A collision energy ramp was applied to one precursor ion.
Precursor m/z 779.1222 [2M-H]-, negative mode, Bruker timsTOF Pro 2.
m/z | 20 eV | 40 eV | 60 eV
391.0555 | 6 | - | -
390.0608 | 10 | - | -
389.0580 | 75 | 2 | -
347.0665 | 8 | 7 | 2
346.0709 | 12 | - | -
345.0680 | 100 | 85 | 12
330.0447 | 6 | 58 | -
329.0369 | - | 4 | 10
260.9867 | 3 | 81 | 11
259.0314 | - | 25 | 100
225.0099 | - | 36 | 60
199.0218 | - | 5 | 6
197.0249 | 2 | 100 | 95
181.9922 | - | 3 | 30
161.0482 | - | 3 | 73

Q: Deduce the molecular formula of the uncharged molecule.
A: C15H19ClN2O6S
Q: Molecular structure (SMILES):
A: COC(C)(C(=O)O)C(=O)Nc1ccc(Cl)c(S(=O)(=O)N2CCCC2)c1
